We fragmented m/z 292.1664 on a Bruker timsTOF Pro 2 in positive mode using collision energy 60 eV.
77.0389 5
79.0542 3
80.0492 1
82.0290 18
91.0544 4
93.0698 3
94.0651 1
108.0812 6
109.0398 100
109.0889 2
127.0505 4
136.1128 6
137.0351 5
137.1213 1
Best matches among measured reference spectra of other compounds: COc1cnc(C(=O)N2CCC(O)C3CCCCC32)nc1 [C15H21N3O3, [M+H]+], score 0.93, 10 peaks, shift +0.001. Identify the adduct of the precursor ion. [M+H]+. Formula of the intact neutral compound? C15H21N3O3. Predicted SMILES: COc1cnc(C(=O)N2CCC3(O)CCCCC3C2)nc1. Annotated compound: 2-(5-methoxypyrimidine-2-carbonyl)-decahydroisoquinolin-4a-ol.
